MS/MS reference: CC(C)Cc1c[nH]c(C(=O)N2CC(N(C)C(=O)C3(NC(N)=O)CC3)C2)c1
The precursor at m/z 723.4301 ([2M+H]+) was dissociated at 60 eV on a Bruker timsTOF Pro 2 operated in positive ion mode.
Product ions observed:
**over 30%** 150.092 / 196.109 / 213.135 / 236.176 / 239.114 / 319.213 / 362.219
**5 to 30%** 70.066 / 87.092 / 127.051 / 153.103 / 167.119 / 170.130 / 205.134 / 214.119 / 345.194
